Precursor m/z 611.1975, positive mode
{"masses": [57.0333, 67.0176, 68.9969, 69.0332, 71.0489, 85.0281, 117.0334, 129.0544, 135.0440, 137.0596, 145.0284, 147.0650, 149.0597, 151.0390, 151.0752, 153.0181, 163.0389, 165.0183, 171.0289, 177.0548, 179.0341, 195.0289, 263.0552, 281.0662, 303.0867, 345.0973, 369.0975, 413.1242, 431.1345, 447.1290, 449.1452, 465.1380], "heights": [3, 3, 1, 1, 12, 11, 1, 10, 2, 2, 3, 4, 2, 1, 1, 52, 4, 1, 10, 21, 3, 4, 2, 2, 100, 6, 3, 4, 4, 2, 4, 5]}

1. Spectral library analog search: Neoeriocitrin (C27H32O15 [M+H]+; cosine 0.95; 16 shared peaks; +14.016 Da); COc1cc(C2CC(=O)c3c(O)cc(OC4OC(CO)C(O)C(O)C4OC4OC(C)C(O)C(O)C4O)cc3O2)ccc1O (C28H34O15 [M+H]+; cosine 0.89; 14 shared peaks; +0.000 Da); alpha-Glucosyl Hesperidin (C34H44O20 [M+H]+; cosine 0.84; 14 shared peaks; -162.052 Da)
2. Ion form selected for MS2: [M+H]+
3. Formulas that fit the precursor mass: C28H34O15 (+0.7 ppm), C18H36Cl2F4N6O8 (-0.9 ppm), C23H39N4O9PS2 (+1.0 ppm), C18H41Cl2N10O3PS2 (-2.8 ppm); 451 CHNOPSFCl formulas within 5 ppm
4. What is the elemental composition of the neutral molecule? C28H34O15
5. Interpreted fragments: 303.0867 C16H15O6+; 177.0548 C10H9O3+; 153.0181 C7H5O4+; 85.0281 C4H5O2+; 71.0489 C4H7O+
6. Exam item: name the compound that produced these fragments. Neohesperidin
7. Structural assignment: COc1ccc(C2CC(=O)c3c(O)cc(OC4OC(CO)C(O)C(O)C4OC4OC(C)C(O)C(O)C4O)cc3O2)cc1O
8. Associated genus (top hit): Citrus
9. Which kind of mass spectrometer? Orbitrap ID-X
10. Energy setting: NCE 15/20/60 merged
